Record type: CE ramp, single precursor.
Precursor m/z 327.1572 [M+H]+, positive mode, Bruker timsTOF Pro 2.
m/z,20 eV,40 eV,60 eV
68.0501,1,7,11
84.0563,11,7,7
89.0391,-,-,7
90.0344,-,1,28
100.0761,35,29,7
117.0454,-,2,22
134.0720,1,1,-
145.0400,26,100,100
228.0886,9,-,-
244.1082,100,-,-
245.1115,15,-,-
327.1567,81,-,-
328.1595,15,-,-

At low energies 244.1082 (C13H14N3O2+) dominates the spectrum; 145.0400 (C8H5N2O+) does so at high energies.
Question: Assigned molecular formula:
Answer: C16H18N6O2
Question: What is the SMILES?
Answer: COC1CC(c2nncn2C)N(C(=O)c2n[nH]c3ccccc23)C1
